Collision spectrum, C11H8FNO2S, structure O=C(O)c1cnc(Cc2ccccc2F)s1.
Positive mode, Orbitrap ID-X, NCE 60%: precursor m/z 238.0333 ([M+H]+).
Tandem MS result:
**S (> 30 %)** 70.029; 86.006 [C3H4NS+]; 109.045 [C7H6F+]; 114.001 [C4H4NOS+]
**M (5–30 %)** 44.979; 54.034; 57.987; 58.995; 65.038; 70.995; 83.029; 83.990 [C3H2NS+]; 86.990; 98.006 [C4H4NS+]; 116.016 [C4H6NOS+]; 141.996 [C5H4NO2S+]; 173.029 [C10H7NS+]
**W (≤ 5 %)** 62.006; 71.990
